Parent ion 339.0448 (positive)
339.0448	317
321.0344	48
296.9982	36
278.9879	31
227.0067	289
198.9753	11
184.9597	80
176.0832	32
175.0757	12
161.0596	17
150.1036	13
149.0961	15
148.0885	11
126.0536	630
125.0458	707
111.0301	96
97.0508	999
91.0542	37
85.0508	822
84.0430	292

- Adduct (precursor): [M+H]+
- What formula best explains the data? C13H15BrN4O2
- What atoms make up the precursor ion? C13H16BrN4O2+
- Fragment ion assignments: 125.0458 C4H5N4O+, 97.0508 C3H5N4+, 85.0508 C2H5N4+
- Structure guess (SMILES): CC(C)c1ccc(OCC(=O)Nc2ncn[nH]2)c(Br)c1
- Which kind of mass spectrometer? Orbitrap ID-X
- Which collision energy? 30% (normalized)
